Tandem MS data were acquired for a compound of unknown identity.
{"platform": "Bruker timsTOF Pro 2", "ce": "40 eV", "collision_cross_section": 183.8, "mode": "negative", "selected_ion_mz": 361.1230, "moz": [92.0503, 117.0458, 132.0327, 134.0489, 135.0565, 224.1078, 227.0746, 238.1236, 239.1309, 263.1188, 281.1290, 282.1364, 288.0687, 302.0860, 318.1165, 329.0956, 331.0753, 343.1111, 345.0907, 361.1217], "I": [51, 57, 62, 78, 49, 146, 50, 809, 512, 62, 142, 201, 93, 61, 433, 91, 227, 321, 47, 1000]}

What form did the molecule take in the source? [M-H]-. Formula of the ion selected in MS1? C18H21N2O4S-. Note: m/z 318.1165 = C17H20NO3S-. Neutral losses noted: H2O (water) to 343.1111; CHNO (isocyanic acid) to 318.1165. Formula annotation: C18H22N2O4S. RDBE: 9. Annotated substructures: amide, methoxy, aniline nitrogen, sulfonamide, benzene ring. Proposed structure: COc1ccc(C(C)(C)C)cc1S(=O)(=O)Nc1ccccc1C(N)=O. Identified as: 2-(5-tert-butyl-2-methoxybenzenesulfonamido)benzamide.
